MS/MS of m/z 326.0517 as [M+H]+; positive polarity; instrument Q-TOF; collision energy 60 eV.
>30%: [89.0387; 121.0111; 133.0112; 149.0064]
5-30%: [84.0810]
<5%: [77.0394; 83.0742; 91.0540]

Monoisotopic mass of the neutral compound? 325.0442. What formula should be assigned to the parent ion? C14H16NO4S2+. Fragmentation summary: 133.0112 C8H5S+, 84.0810 C5H10N+. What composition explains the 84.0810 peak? C5H10N+. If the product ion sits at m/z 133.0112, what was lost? C6H11NO4S. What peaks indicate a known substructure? 84.0810 = tetrahydropyridinium (piperidine type). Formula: C14H15NO4S2. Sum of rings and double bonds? 8. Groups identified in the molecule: carboxylic acid, sulfonamide, benzene ring, piperidine, thiophene. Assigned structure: O=C(O)C1CCCCN1S(=O)(=O)c1csc2ccccc12.
